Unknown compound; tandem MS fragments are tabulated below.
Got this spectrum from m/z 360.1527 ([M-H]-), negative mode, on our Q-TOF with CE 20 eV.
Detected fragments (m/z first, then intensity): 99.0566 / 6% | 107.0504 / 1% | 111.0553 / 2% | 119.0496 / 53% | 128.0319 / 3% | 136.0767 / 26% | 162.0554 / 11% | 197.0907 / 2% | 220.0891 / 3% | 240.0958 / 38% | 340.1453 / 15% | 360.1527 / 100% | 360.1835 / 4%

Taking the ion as [M-H]-, the neutral mass is 360.1527 + 1.0073 = 361.1600 Da.
Candidate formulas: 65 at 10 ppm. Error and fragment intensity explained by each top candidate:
C19H21F2N3O2 -0.6 ppm, 100%
C10H23F3N7O2P -0.9 ppm, 100%
C12H18F3N9O +3.7 ppm, 100%
C16H22F3N3O3 -3.7 ppm, 100%
While C19H21F2N3O2 and C12H18F3N9O explain an equal share of the peaks, the assignment goes to C19H21F2N3O2 (-0.6 ppm, RDBE 10).
Can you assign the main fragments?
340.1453 C19H19FN3O2-, loss of hydrogen fluoride (FH)
240.0958 C11H12F2N3O-, loss of C8H8O
162.0554 C9H8NO2-, loss of C10H12F2N2
136.0767 C8H10NO-, loss of C11H10F2N2O
128.0319 C6H4F2N-, loss of C13H16N2O2
119.0496 C8H7O-, loss of C11H13F2N3O
99.0566 C4H7N2O-, loss of C15H13F2NO
Top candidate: 3-[1-(2,6-difluorophenyl)pyrrolidin-3-yl]-1-[2-(3-hydroxyphenyl)ethyl]urea, C19H21F2N3O2, SMILES O=C(NCCc1cccc(O)c1)NC1CCN(c2c(F)cccc2F)C1
